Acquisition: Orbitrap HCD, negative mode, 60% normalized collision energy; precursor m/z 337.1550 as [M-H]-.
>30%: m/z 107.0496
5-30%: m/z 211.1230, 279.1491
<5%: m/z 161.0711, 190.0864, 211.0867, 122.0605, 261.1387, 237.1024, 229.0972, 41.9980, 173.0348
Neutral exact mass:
338.1630
What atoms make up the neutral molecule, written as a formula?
C20H22N2O3
Fragmentation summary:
279.1491 C18H19N2O-, 211.1230 C14H15N2-, 161.0711 C9H9N2O-, 107.0496 C7H7O-
The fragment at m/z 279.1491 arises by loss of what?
C2H2O2
Write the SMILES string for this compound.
Cc1ccc(NC(=O)COc2ccccc2C)cc1NC(=O)C1CC1
What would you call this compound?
N-(2-methyl-5-{[(2-methylphenoxy)acetyl]amino}phenyl)cyclopropanecarboxamide
